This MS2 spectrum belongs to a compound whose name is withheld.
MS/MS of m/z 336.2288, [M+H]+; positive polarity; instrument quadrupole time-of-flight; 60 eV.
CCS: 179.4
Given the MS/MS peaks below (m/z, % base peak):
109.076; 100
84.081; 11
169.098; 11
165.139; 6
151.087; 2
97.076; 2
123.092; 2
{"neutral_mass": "335.2209", "precursor_ion": "C18H30N3O3+", "fragments": "165.139 C10H17N2+; 109.076 C6H9N2+; 84.081 C5H10N+", "diagnostic_ions": "84.081 = tetrahydropyridinium (piperidine type)", "formula": "C18H29N3O3", "rdbe": "6", "groups": "carboxylic acid, amide, piperidine, pyrazole", "smiles": "Cc1nn(CC(C)C)c(C)c1CCC(=O)N1CCCCC1C(=O)O"}
